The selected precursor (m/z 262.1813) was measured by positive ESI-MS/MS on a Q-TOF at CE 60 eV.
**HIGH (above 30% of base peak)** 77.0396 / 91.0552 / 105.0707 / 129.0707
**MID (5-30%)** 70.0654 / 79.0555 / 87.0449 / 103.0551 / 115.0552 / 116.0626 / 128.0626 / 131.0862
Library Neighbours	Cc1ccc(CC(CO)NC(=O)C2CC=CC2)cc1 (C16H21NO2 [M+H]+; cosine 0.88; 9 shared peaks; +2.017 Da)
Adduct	[M+H]+
Formula	C16H23NO2
Rdbe	6
Smiles	Cc1ccc(CC2CCCN2CCCC(=O)O)cc1
